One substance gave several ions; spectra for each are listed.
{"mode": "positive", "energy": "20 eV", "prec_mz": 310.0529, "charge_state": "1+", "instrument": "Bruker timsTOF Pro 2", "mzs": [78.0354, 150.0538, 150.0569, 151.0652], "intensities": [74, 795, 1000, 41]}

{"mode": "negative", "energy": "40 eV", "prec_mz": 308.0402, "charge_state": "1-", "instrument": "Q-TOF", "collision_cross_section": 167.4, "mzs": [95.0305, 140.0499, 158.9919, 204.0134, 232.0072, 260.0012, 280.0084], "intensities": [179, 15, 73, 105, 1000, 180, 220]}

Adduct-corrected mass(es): 309.0456 from 310.0529 as [M+H]+; 309.0475 from 308.0402 as [M-H]-.
FORMULA	C14H12FNO4S
FRAGMENTS	from the [M-H]- precursor, 280.0084 C12H7FNO4S-, 260.0012 C12H6NO4S-, 232.0072 C11H6NO3S-, 158.9919 C6H4FO2S-, 95.0305 C6H4F-
SMILES	O=S(=O)(Nc1ccc2c(c1)OCCO2)c1ccccc1F
